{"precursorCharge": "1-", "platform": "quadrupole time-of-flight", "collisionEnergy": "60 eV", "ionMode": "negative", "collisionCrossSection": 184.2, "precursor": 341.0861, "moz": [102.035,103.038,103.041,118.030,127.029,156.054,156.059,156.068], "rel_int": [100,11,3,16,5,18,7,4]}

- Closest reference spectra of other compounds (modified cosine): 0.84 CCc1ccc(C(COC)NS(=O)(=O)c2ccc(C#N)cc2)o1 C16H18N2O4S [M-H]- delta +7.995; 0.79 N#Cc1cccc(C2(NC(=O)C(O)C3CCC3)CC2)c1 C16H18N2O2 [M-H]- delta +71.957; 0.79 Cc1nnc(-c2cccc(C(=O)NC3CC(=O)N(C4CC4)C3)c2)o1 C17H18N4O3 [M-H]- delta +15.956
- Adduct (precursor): [M-H]-
- Monoisotopic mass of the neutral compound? 342.0928
- What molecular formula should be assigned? C17H12F2N4O2
- Assign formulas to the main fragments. 127.029 C8H3N2-; 102.035 C7H4N-
- Fragment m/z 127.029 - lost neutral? C9H8F2N2O2
- SMILES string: N#Cc1cccc(CNc2nnc(-c3cccc(OC(F)F)c3)o2)c1
- Can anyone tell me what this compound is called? 3-[({5-[3-(difluoromethoxy)phenyl]-1,3,4-oxadiazol-2-yl}amino)methyl]benzonitrile
